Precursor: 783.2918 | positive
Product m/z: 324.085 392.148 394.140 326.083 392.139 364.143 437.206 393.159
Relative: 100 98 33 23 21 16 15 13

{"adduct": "[2M+H]+", "neutral_mass": "391.1411", "formula": "C18H22ClN5O3", "smiles": "CN(C)C(=O)Cn1cc(C(=O)Nc2cc(Cl)ccc2OCC2CCC2)nn1", "instrument": "Bruker timsTOF Pro 2", "collision_energy": "40 eV", "ccs": "278.2"}
